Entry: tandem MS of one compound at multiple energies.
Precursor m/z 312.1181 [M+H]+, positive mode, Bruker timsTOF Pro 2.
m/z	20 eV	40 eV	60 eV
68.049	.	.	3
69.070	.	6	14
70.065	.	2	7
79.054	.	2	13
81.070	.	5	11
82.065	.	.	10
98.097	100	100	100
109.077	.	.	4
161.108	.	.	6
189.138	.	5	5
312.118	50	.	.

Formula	C14H18FN3O2S
Smiles	CN(C1CCCNCC1)S(=O)(=O)c1cc(F)cc(C#N)c1
